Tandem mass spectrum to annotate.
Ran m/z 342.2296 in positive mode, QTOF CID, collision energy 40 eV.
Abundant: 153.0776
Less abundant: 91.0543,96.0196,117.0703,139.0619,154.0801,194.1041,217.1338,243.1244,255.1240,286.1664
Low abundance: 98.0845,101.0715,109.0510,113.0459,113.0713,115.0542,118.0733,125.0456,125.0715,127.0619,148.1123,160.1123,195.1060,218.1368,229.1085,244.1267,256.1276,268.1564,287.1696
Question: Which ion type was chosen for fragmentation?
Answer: [M+H]+
Question: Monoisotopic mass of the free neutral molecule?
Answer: 341.2216
Question: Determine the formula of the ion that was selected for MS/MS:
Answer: C19H28N5O+
Question: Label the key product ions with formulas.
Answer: 286.1664 C15H20N5O+; 255.1240 C14H15N4O+; 194.1041 C8H12N5O+; 153.0776 C6H9N4O+; 117.0703 C9H9+
Question: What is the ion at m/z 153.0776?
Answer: C6H9N4O+
Question: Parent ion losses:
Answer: C4H8 (butene) to 286.1664
Question: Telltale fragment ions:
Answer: 91.0543 = benzyl/tropylium
Question: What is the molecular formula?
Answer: C19H27N5O
Question: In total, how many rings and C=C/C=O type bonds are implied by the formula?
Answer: 9
Question: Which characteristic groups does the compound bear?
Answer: amide; tertiary amine; benzene ring; piperazine
Question: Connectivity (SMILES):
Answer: CN1CCN(C(=O)c2ncn(C(C)(C)C)n2)CC1Cc1ccccc1
